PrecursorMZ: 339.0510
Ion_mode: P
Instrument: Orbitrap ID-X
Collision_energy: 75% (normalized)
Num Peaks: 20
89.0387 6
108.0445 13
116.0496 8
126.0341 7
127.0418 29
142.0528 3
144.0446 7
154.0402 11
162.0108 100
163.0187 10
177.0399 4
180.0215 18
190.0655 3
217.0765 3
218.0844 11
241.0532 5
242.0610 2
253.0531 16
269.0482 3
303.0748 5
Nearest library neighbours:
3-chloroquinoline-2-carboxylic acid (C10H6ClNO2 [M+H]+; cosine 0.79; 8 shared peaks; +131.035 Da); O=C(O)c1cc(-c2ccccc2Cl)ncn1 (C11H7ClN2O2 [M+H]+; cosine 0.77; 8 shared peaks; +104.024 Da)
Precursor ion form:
[M+H]+
Best-fit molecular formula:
C16H10ClF3N2O
Formula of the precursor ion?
C16H11ClF3N2O+
Functional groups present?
aniline nitrogen, benzene ring, pyridine, trifluoromethyl, aryl chloride
Inferred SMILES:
FC(F)(F)Oc1ccc(Nc2ccc3cccc(Cl)c3n2)cc1
